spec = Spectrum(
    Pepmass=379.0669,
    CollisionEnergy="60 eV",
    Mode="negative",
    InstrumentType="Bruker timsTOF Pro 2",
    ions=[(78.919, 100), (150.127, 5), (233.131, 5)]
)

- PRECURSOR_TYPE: [M-H]-
- Monoisotopic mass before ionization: 380.0736
- Neutral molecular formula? C17H21BrN2O3
- Proposed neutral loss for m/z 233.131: C4H3BrO
- Write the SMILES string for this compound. O=C(CNC(=O)c1ccc(Br)o1)NC12CC3CC(CC(C3)C1)C2
